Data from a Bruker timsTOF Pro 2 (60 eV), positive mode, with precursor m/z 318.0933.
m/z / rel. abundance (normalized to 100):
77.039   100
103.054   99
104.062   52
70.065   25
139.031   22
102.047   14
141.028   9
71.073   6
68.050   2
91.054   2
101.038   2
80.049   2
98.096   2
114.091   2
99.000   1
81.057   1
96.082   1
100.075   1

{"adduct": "[M+H]+", "formula": "C14H20ClNO3S", "groups": "sulfonamide, benzene ring, morpholine, aryl chloride", "smiles": "c1c(C)c(Cl)cc(C)c1S(=O)(=O)N1CC(C)OC(C)C1"}
